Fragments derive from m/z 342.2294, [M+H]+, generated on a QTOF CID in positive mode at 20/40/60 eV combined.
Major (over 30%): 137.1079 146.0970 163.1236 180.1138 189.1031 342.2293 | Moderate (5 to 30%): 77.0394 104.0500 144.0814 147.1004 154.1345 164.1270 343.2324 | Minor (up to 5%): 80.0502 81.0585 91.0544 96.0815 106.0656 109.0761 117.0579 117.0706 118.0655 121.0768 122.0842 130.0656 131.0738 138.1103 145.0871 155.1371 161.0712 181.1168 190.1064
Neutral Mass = 341.2216
Precursor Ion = C19H28N5O+
Fragments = 189.1031 C11H13N2O+, 180.1138 C9H14N3O+, 163.1236 C10H15N2+, 146.0970 C10H12N+, 137.1079 C8H13N2+
Diagnostic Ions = 77.0394 = phenyl
Formula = C19H27N5O
Rdbe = 9
Groups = aniline nitrogen; urea; benzene ring; pyrrolidine; pyrazole
Name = 1-(1-phenylpyrrolidin-3-yl)-3-[2-(1,3,5-trimethyl-1H-pyrazol-4-yl)ethyl]urea
Smiles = Cc1nn(C)c(C)c1CCNC(=O)NC1CCN(c2ccccc2)C1
